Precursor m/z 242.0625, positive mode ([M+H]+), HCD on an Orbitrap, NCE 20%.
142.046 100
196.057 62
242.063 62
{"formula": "C11H9F2NO3", "precursor_ion": "C11H10F2NO3+", "smiles": "O=C(O)C1CC(=O)N(c2c(F)cccc2F)C1"}
